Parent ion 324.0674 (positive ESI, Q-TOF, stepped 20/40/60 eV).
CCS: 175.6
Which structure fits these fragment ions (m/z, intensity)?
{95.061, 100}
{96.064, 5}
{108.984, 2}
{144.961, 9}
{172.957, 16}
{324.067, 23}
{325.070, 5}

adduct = [M+H]+
precursor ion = C15H16Cl2N3O+
fragments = 172.957 C7H3Cl2O+, 144.961 C6H3Cl2+, 95.061 C5H7N2+
formula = C15H15Cl2N3O
groups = amide, benzene ring, imidazole, aryl chloride
smiles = Cn1ccnc1CN(C(=O)c1cc(Cl)cc(Cl)c1)C1CC1
